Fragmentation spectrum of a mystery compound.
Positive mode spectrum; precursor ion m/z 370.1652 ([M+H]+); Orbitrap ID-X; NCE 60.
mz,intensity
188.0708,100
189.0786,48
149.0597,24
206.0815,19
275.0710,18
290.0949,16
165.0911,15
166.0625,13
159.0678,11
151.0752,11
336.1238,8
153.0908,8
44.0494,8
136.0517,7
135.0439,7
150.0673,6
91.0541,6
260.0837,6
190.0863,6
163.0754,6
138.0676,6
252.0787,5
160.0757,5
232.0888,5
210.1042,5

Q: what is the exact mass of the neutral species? 369.1576. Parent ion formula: C21H24NO5+. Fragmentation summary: 336.1238 C20H18NO4+; 290.0949 C19H14O3+; 135.0439 C8H7O2+; 91.0541 C7H7+. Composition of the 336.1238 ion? C20H18NO4+. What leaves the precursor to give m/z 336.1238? CH6O. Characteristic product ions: 135.0439 = methylenedioxybenzyl or methoxybenzoyl, 91.0541 = benzyl/tropylium. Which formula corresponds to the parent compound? C21H23NO5. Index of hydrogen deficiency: 11. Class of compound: Alkaloids and derivatives / Protopine alkaloids. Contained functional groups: ketone, methoxy, tertiary amine, benzene ring. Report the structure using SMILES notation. COc1ccc2c(c1OC)CN(C)CCc1cc3c(cc1C(=O)C2)OCO3. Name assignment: Allocryptopine.
